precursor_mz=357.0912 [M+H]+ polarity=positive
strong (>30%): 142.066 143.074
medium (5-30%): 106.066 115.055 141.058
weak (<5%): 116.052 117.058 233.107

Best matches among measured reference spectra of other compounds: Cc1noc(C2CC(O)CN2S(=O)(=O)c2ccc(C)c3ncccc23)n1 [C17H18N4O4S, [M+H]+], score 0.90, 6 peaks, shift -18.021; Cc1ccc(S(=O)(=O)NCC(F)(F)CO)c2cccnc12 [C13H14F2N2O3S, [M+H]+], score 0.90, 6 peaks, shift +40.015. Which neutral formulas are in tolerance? C15H17FN2O5S (-0.8 ppm), C18H16N2O4S (+2.4 ppm), C9H19F3N2O7S (-7.3 ppm), C11H17FN2O10 (-7.9 ppm); 128 CHNOPSFCl formulas within 10 ppm. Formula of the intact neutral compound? C18H16N2O4S. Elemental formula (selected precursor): C18H17N2O4S+. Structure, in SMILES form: Cc1ccc2ncccc2c1S(=O)(=O)Nc1ccc(CC(=O)O)cc1. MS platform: Bruker timsTOF Pro 2. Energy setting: 60 eV. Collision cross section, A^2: 171.5.
